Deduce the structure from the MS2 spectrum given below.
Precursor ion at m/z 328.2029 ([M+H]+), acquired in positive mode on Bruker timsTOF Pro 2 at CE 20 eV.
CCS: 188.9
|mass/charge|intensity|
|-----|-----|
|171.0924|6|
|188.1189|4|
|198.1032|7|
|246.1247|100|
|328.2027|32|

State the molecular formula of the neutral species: C19H25N3O2. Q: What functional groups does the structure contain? amide; benzene ring; pyrazole. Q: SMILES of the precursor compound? C(=O)(COC1CCCCC1)NCCc1ccn(-c2ccccc2)n1.
